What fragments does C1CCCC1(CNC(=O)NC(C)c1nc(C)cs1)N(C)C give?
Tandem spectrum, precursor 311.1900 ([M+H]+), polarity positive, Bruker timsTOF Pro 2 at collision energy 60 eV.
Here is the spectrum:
126.038 (100, C6H8NS+), 73.011 (18), 81.070 (12, C6H9+), 79.054 (6, C6H7+), 128.034 (5), 100.022 (5, C4H6NS+), 77.039 (2, C6H5+)
